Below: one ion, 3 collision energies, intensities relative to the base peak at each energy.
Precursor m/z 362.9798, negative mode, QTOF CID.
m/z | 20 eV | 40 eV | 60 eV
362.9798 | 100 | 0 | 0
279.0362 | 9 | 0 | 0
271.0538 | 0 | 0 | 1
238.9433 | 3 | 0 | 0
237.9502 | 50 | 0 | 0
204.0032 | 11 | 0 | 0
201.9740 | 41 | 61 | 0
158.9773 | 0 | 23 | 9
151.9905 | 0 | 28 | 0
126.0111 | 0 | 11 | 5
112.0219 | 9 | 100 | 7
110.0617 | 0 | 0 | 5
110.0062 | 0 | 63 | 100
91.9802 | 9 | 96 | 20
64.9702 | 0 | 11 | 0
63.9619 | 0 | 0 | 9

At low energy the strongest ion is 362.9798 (C13H13Cl2N2O2S2-), but at high energy 110.0062 (C5H4NS-) outgrows it.
ADDUCT	[M-H]-
FRAGMENTS	237.9502 C7H6Cl2NO2S-, 201.9740 C7H5ClNO2S-, 158.9773 C7H5Cl2-, 112.0219 C5H6NS-, 110.0062 C5H4NS-, 91.9802 CH2NO2S-, 64.9702 HO2S-
FORMULA	C13H14Cl2N2O2S2
SMILES	Cc1cnc(CCNS(=O)(=O)Cc2ccc(Cl)cc2Cl)s1
